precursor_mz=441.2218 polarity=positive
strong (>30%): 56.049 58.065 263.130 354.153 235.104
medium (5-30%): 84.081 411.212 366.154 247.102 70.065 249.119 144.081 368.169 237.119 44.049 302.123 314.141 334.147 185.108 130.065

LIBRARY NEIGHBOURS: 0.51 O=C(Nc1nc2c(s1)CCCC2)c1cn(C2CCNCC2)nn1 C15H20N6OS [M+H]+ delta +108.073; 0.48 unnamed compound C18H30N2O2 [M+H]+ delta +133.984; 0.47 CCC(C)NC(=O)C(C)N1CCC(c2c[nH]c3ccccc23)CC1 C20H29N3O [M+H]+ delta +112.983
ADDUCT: [M+H]+
FORMULA: C23H26F2N6O
CLASS: Organonitrogen compounds / Amines
GROUPS: tertiary amine, nitrile, pyridine, piperidine, pyrrolidine
SMILES: N#Cc1ccnc(Nc2cc(C3CCN(C4COC4)CC3)cc(N3CCC(F)(F)C3)n2)c1
INSTRUMENT: Orbitrap ID-X
COLLISION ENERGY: 60% (normalized)
